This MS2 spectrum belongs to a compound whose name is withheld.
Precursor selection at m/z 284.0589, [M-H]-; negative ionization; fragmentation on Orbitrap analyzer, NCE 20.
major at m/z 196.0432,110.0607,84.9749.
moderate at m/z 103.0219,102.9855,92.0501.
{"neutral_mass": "285.0671", "precursor_ion": "C12H14NO5S-", "fragments": "196.0432 C9H10NO2S-, 110.0607 C6H8NO-, 84.9749 C3HOS-", "formula": "C12H15NO5S", "rdbe": "6", "class": "Carboxylic acids and derivatives / Amino acids, peptides, and analogues", "groups": "carboxylic acid, lactam, alcohol, thioether", "smiles": "C1(C(=O)O)=C(C2CCCO2)SC2C(C(C)O)C(=O)N12", "name": "faropenem"}
